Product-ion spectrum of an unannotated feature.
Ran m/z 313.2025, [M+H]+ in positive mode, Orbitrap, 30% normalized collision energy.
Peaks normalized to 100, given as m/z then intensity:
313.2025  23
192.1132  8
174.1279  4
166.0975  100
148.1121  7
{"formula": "C18H24N4O", "smiles": "Cc1ccc(C)c(N2CCN(c3nc(=O)c(C)c(C)[nH]3)CC2)c1"}
